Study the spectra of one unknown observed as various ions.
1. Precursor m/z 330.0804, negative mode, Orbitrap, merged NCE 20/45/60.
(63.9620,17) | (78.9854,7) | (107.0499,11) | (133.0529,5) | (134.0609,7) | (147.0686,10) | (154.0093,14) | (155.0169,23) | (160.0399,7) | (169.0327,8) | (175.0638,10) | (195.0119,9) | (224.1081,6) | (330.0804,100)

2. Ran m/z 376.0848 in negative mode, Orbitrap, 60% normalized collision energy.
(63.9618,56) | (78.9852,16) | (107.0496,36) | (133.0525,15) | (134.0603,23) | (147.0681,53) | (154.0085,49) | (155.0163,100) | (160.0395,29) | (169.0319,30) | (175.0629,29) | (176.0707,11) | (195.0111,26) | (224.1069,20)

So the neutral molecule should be 331.0877 from 330.0804 as [M-H]-; 331.0866 from 376.0848 as [M+HCOO]-.
{"formula": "C17H17NO4S", "fragments": "from the [M+HCOO]- precursor, 155.0163 C7H7O2S-, 154.0085 C7H6O2S-, 147.0681 C9H9NO-, 107.0496 C7H7O-, 63.9618 O2S-", "smiles": "CC(=O)Nc1ccc(C(=O)CS(=O)(=O)c2ccc(C)cc2)cc1"}
